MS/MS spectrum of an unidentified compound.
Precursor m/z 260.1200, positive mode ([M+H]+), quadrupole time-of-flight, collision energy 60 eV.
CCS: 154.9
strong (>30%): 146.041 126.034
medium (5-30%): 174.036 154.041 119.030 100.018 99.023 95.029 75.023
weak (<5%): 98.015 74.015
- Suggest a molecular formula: C14H14FN3O
- Canonical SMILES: O=C(c1cc(F)cc2cccnc12)N1CCNCC1
